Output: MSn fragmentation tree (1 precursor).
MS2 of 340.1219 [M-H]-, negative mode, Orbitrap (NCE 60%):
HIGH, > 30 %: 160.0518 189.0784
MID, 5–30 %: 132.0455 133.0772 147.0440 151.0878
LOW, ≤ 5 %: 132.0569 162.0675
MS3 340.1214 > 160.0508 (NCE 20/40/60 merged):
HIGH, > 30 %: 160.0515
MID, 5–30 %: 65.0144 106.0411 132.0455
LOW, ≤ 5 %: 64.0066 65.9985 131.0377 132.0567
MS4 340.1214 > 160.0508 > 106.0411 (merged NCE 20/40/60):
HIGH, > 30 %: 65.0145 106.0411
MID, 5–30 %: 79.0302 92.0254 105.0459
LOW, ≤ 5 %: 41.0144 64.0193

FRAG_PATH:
C17H15FN5O2- -(C9H9FN2O)-> C8H6N3O- -(C3H2O)-> C5H4N3-
{"formula": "C17H16FN5O2", "smiles": "O=C(NCc1ccc(F)cc1)N1CCc2nc3cc[nH]n3c(=O)c2C1"}
